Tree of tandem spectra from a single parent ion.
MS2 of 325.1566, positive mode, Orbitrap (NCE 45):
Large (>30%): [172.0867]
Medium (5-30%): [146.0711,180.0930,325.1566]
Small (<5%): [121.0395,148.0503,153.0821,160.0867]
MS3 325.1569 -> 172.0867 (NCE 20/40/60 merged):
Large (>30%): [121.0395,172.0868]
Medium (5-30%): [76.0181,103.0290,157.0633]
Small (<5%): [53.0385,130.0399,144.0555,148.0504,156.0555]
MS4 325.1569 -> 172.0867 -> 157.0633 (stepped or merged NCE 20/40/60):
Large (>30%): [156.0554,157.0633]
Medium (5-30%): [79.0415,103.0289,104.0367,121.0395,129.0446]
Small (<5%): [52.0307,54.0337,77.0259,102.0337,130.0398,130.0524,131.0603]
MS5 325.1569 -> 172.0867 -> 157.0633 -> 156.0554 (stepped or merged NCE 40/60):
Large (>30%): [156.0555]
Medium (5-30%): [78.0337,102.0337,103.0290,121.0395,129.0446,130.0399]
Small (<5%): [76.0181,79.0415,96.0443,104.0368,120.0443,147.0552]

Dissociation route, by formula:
C17H18FN6+ -(C7H8FN3)-> C10H10N3+ -(CH3)-> C9H7N3+ -(H)-> C9H6N3+
{"adduct": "[M+H]+", "formula": "C17H17FN6", "smiles": "N#Cc1cccc(N2CCN(c3ncnc(C4CC4)c3F)CC2)n1"}
